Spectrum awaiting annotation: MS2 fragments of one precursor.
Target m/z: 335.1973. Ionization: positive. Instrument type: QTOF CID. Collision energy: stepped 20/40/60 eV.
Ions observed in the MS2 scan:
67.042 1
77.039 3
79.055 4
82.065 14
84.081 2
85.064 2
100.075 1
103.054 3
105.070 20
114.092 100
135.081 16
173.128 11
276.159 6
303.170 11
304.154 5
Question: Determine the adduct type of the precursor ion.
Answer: [M+H]+
Question: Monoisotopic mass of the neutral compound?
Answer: 334.1893
Question: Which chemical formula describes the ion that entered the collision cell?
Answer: C18H27N2O4+
Question: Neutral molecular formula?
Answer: C18H26N2O4
Question: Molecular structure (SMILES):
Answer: CNC(=O)C1(COC)CCCN1C(=O)Cc1cc(C)ccc1OC
